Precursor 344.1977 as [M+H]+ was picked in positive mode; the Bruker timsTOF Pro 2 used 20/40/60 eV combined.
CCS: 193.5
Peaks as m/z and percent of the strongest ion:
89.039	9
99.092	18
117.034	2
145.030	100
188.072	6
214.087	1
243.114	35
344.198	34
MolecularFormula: C19H25N3O3. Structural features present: amide, tertiary amine, benzene ring, piperazine, furan. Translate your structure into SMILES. c12ccccc1c(C(=O)N1CCN(CC(=O)NC(C)CC)CC1)co2.
